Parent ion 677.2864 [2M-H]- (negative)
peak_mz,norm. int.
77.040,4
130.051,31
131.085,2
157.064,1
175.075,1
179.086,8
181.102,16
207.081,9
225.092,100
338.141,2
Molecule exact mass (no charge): 339.1471. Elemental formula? C20H21NO4. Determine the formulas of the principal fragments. 207.081 C15H11O-, 181.102 C14H13-, 179.086 C14H11-, 130.051 C5H8NO3-, 77.040 C6H5-. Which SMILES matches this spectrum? O=C(O)C1COCCN1C(=O)CC(c1ccccc1)c1ccccc1. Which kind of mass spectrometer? Bruker timsTOF Pro 2. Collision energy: 60 eV. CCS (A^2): 253.3.
